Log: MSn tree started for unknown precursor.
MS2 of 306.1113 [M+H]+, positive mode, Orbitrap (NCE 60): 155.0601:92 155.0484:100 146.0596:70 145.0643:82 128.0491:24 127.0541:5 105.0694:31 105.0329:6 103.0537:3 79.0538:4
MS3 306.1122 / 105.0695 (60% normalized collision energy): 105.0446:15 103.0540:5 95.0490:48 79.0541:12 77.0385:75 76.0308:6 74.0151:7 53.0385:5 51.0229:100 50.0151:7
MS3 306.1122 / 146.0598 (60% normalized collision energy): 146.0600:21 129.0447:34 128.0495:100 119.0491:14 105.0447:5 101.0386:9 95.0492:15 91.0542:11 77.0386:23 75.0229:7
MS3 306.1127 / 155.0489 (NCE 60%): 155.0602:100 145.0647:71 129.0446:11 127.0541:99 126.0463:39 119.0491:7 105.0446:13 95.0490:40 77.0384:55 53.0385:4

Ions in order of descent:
C19H16NO3+, minus C8H9NO2 gives C11H7O+
{"formula": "C19H15NO3", "smiles": "CC(=O)Nc1ccc(OC(=O)c2cccc3ccccc23)cc1"}
